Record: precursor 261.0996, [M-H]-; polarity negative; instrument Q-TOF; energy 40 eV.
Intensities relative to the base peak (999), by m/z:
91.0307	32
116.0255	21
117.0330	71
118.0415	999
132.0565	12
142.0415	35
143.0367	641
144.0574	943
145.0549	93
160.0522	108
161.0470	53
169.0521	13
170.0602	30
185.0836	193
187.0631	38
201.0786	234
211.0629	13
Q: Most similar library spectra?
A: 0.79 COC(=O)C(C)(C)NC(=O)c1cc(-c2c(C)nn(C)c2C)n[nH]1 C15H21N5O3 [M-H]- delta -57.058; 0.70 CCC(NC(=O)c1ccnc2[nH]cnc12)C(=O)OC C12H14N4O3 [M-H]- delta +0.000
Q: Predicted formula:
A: C12H14N4O3
Q: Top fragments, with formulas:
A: 201.0786 C10H9N4O-, 143.0367 C7H3N4-, 118.0415 C6H4N3-
Q: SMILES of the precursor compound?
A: COC(=O)C(C)(C)NC(=O)c1ccnc2[nH]cnc12
